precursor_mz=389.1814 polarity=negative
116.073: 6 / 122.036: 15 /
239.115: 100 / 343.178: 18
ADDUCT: [M+HCOO]-
FORMULA: C18H24N4O3
NEUTRAL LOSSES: CH2O2 (formic acid from the adduct) to 343.178
SMILES: O=C(NCc1nccn1CCc1ccccc1)N1CC(O)CC1CO
INSTRUMENT: Bruker timsTOF Pro 2
COLLISION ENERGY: 20/40/60 eV combined
CCS: 189.8
